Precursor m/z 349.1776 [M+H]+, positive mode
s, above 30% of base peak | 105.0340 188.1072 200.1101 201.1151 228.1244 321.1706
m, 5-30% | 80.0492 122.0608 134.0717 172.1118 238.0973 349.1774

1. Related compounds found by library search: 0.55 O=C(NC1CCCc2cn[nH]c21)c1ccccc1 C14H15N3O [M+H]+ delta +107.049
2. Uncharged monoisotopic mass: 348.1699
3. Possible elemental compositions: C16H29FN2OS2 (-0.6 ppm), C19H20N6O (+1.3 ppm), C9H26FN6O5P (+4.9 ppm); 54 CHNOPSFCl formulas within 10 ppm
4. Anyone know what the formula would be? C19H20N6O
5. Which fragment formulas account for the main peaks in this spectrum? 228.1244 C12H14N5+; 188.1072 C12H14NO+; 172.1118 C12H14N+; 134.0717 C7H8N3+; 105.0340 C7H5O+
6. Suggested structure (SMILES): C1CCC(NC(=O)c2ccccc2)(c2nnn(Cc3ccncc3)n2)C1
7. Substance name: N-(1-{2-[(pyridin-4-yl)methyl]-2H-1,2,3,4-tetrazol-5-yl}cyclopentyl)benzamide
8. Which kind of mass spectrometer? Bruker timsTOF Pro 2
9. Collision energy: 20 eV
10. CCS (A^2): 188.0
